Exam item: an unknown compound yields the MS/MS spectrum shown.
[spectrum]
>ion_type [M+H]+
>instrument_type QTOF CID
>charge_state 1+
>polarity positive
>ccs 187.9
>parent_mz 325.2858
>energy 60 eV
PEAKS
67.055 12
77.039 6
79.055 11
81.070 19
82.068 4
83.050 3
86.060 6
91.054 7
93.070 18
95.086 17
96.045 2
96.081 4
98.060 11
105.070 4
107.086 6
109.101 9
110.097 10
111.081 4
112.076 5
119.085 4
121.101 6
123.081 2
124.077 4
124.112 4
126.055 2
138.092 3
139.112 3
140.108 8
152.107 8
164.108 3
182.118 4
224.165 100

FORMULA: C19H36N2O2
SMILES: CCCN(CCC)CCCC(=O)N1CCC2(CCOCC2)CC1
